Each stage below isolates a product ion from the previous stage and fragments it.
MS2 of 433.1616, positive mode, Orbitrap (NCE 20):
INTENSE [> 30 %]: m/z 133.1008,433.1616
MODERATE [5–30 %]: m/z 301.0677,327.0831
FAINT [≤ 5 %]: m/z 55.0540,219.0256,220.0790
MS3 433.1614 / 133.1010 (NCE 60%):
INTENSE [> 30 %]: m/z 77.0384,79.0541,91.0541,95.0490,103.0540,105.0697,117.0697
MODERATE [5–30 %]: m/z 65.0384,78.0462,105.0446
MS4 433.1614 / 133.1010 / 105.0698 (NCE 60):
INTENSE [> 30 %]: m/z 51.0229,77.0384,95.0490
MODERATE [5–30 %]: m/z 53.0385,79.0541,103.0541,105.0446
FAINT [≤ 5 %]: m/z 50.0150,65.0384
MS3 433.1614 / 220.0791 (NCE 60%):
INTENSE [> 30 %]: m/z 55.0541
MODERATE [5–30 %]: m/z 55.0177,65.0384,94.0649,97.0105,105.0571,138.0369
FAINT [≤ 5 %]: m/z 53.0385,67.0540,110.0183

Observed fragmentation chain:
C22H29N2O3S2+, minus C12H16N2O3S2 gives C10H13+, minus C2H4 gives C8H9+
C22H29N2O3S2+, minus C10H15NO2S gives C12H14NOS+
Q: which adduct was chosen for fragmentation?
[M+H]+
Elemental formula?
C22H28N2O3S2
Proposed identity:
5-CYCLOBUTANECARBONYL-N-[1-(4-ETHYLPHENYL)ETHYL]-4H,5H,6H,7H-THIENO[3,2-C]PYRIDINE-2-SULFONAMIDE
SMILES:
CCc1ccc(C(C)NS(=O)(=O)c2cc3c(s2)CCN(C(=O)C2CCC2)C3)cc1
